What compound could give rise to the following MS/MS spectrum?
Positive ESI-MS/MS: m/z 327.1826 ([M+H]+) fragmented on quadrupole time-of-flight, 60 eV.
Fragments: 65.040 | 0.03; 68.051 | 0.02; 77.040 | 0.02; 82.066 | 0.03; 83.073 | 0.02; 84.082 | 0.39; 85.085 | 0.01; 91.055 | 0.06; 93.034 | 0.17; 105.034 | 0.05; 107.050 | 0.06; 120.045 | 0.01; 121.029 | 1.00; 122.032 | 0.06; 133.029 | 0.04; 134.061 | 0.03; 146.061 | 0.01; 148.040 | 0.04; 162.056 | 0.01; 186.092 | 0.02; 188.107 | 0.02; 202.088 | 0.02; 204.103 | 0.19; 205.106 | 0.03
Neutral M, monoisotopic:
326.1743
Characteristic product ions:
105.034 = benzoyl
Give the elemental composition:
C18H22N4O2
Degree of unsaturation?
10
What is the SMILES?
O=C(c1ccccc1OCC1CC1)N1CCCC1Cn1cncn1
